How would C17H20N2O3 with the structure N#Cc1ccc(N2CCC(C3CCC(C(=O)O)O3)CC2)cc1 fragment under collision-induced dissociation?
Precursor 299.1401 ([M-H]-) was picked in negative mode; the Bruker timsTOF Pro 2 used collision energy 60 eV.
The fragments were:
INTENSE (> 30 %) | 117.0456
MODERATE (5–30 %) | 102.0345 116.0510 [C8H6N-] 123.0836 [C8H11O-] 179.0611
FAINT (≤ 5 %) | 121.0649 130.0690 [C9H8N-]
CCS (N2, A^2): 180.4
